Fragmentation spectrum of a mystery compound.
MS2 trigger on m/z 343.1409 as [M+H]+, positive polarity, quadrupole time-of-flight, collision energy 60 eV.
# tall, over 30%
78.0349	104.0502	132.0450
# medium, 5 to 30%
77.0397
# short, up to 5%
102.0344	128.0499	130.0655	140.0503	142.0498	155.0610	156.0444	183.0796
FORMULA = C17H18N4O4
SMILES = O=C(NCCCO)c1ccc(NCc2nc(-c3ccoc3)no2)cc1
